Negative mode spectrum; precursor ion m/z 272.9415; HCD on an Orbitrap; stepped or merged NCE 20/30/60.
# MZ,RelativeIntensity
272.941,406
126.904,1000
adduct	[M-H]-
neutral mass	273.9491
formula	C9H7IO2
fragments	126.904 I-
groups	carboxylic acid
smiles	O=C(O)C12C3C4C1C1C2C3C41I
name	4-iodocubane-1-carboxylic acid
